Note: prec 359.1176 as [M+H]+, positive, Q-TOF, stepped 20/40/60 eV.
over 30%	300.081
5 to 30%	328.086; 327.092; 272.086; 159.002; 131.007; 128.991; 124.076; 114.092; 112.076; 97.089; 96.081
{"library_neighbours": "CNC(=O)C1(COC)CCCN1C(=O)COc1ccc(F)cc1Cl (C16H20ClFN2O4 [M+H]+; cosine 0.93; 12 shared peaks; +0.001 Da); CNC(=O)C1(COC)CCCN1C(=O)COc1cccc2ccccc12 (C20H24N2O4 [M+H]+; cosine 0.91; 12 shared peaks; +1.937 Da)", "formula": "C16H20ClFN2O4", "fragments": "327.092 C15H17ClFN2O3+; 300.081 C14H16ClFNO3+; 114.092 C6H12NO+", "smiles": "CNC(=O)C1(COC)CCCN1C(=O)COc1ccc(Cl)c(F)c1"}
